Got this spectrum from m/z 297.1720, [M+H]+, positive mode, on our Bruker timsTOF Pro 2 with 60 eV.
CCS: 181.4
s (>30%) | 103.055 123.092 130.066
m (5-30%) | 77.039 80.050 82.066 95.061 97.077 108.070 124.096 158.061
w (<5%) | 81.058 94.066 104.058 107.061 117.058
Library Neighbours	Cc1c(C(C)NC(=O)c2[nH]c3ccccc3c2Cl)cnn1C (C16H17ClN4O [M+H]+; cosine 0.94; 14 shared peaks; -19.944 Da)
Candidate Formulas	C9H22ClFN8 (+2.4 ppm), C17H20N4O (+3.4 ppm), C13H26ClFN2O2 (-6.6 ppm), C12H20F4N4 (+7.8 ppm), C16H24O5 (+7.9 ppm); 20 CHNOPSFCl formulas within 10 ppm
Formula	C17H20N4O
Groups	amide, benzene ring, indole, pyrazole
Smiles	c1nn(C)c(C)c1C(C)NC(=O)c1cc2ccc(C)cc2[nH]1
